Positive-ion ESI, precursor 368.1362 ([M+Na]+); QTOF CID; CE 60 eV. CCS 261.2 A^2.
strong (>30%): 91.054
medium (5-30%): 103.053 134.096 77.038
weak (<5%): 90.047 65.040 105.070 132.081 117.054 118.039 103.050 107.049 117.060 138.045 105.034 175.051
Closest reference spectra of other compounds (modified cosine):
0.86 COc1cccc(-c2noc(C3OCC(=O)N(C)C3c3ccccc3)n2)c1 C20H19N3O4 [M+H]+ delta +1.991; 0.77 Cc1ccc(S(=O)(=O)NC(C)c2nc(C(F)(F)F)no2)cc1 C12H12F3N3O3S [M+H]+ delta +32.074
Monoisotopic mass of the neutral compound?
345.1477
Elemental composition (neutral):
C21H19N3O2
What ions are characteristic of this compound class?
77.038 = phenyl
Proper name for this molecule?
5-cyano-2-methyl-N-{2-[2-(4-methylphenyl)-1,3-oxazol-4-yl]ethyl}benzamide
Compound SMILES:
Cc1ccc(-c2nc(CCNC(=O)c3cc(C#N)ccc3C)co2)cc1
